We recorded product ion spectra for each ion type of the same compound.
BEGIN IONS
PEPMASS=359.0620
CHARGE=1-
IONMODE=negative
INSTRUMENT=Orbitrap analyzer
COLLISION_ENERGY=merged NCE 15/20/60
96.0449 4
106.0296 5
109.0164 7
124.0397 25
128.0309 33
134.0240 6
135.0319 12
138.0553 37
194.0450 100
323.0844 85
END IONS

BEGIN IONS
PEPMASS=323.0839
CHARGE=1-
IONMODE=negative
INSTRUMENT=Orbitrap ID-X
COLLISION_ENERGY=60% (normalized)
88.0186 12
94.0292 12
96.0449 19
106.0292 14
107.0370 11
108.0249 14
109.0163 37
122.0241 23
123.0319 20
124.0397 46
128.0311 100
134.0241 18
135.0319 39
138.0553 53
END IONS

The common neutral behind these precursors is 324.0926 from 359.0620 as [M+Cl]-, 324.0912 from 323.0839 as [M-H]-.
- What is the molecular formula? C15H14F2N2O4
- What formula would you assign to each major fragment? from the [M-H]- precursor, 138.0553 C7H8NO2-; 135.0319 C7H5NO2-; 128.0311 C6H4F2N-; 124.0397 C6H6NO2-; 109.0163 C5H3NO2-
- Structural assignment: COc1cn(CC(=O)Nc2ccc(F)cc2F)c(CO)cc1=O
